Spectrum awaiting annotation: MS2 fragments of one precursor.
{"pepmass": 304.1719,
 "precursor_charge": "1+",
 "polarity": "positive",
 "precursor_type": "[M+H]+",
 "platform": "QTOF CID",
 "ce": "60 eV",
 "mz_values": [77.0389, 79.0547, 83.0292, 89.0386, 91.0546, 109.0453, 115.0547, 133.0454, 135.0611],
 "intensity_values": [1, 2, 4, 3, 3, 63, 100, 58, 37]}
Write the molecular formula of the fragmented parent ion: C18H23FNO2+
Fragment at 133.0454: C9H6F+
Anyone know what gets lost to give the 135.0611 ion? C9H15NO2
Anyone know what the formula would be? C18H22FNO2
Rings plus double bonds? 8
What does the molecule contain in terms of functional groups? amide, benzene ring, aryl fluoride
What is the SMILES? CC1(C)C(NC(=O)C2(c3cccc(F)c3)CC2)C2CCOC21
